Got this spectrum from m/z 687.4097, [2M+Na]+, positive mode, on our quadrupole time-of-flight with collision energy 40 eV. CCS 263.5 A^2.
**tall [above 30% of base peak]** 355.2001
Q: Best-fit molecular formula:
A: C19H28N2O3
Q: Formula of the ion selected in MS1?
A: C38H56N4NaO6+
Q: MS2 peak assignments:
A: 355.2001 C19H28N2NaO3+
